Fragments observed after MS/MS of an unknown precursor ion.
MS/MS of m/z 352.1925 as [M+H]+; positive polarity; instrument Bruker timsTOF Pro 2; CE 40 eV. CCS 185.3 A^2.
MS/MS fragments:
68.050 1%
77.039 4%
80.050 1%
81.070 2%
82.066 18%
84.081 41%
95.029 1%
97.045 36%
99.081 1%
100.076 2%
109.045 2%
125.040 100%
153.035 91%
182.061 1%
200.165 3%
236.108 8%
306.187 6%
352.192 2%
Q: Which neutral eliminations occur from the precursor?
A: CH2O2 (formic acid (or H2O + CO)) to 306.187
Q: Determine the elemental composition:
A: C19H26FNO4
Q: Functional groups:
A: carboxylic acid, tertiary amine, benzene ring, piperidine, aryl fluoride
Q: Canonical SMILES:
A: O=C(O)C(c1ccc(F)cc1)N1CCC(OCC2CCCCO2)CC1
